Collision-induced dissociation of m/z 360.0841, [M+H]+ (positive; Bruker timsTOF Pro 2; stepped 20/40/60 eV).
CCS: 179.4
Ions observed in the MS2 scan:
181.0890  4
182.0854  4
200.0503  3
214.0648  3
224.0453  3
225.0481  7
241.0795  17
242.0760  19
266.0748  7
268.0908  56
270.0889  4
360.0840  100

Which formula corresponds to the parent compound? C17H17N3O2S2. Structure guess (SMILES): Cc1ccc(-c2csc3ncnc(NC4CCS(=O)(=O)C4)c23)cc1. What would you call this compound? 3-{[5-(4-methylphenyl)thieno[2,3-d]pyrimidin-4-yl]amino}-1lambda6-thiolane-1,1-dione.
